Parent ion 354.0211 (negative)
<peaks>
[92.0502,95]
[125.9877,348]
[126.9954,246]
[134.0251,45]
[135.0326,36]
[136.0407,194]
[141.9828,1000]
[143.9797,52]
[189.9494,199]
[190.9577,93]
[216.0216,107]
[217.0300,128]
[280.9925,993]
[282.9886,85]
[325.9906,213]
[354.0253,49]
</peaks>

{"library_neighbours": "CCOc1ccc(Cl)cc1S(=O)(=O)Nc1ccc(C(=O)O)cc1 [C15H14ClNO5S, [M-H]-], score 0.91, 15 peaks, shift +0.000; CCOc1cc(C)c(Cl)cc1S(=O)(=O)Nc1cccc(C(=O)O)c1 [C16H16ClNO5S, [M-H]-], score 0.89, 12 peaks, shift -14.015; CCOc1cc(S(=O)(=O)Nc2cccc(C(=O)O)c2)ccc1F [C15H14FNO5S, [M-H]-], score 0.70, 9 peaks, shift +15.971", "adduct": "[M-H]-", "candidate_formulas": "C15H14ClNO5S (+0.7 ppm), C9H17F3NO4PS2 (-1.4 ppm), C16H16Cl2NO2P (-3.4 ppm), C10H11F6NO4S (-8.2 ppm); 131 CHNOPSFCl formulas within 10 ppm", "formula": "C15H14ClNO5S", "precursor_ion": "C15H13ClNO5S-", "fragments": "325.9906 C13H9ClNO5S-, 190.9577 C6H4ClO3S-, 189.9494 C6H3ClO3S-, 136.0407 C7H6NO2-, 135.0326 C7H5NO2-, 134.0251 C7H4NO2-, 126.9954 C6H4ClO-, 92.0502 C6H6N-", "rdbe": "9", "smiles": "CCOc1ccc(Cl)cc1S(=O)(=O)Nc1cccc(C(=O)O)c1", "name": "3-(5-chloro-2-ethoxybenzenesulfonamido)benzoic acid", "instrument": "Bruker timsTOF Pro 2", "collision_energy": "40 eV", "ccs": "174.2"}
